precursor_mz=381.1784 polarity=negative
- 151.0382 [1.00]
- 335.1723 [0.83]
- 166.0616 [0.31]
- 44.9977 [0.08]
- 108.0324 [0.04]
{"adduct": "[M+HCOO]-", "formula": "C16H24N4O4", "rdbe": "7", "smiles": "COc1ncc(NC(=O)NC2CC(C)(C)OC2(C)C)cc1C(N)=O", "instrument": "Orbitrap ID-X", "collision_energy": "stepped or merged NCE 15/20/60"}
